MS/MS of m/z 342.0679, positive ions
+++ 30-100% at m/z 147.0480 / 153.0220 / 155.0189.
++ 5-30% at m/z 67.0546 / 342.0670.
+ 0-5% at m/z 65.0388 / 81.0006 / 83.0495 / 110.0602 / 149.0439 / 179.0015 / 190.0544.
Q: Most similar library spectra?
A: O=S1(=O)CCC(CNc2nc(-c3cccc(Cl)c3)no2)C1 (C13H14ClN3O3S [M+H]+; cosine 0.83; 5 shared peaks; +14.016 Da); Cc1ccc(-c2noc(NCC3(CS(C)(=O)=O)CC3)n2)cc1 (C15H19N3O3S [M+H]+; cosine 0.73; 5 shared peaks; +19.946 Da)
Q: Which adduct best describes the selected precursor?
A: [M+H]+
Q: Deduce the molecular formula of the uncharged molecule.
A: C14H16ClN3O3S
Q: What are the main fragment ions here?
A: 153.0220 C7H6ClN2+; 147.0480 C6H11O2S+; 67.0546 C5H7+
Q: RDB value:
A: 8
Q: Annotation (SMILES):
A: CS(=O)(=O)CC1(CNc2nc(-c3ccc(Cl)cc3)no2)CC1
Q: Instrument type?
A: Bruker timsTOF Pro 2
Q: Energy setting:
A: 20 eV
Q: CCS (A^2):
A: 175.8
